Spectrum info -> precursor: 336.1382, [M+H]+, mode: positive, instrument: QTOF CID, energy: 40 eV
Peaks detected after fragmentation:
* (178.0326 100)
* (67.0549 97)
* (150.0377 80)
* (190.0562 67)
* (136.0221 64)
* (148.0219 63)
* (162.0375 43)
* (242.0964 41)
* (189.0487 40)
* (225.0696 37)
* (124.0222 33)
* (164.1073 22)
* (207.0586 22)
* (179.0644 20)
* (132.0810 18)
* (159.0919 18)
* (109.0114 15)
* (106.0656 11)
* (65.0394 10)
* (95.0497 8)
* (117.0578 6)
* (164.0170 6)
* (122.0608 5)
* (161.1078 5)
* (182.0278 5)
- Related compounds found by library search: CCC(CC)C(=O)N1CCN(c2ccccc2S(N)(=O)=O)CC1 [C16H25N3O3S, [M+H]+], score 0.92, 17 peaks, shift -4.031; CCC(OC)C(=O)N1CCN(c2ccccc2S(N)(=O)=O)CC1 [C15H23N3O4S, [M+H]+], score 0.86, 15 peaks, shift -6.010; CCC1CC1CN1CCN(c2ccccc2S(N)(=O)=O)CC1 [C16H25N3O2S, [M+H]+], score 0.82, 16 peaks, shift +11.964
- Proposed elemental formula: C16H21N3O3S
- Product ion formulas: 178.0326 C9H8NOS+; 150.0377 C8H8NS+; 148.0219 C8H6NS+; 136.0221 C7H6NS+; 67.0549 C5H7+
- Loss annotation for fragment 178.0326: C7H14N2O2
- Which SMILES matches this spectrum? O=S(N)(=O)c1ccccc1N1CCN(C(=O)C2CC=CC2)CC1
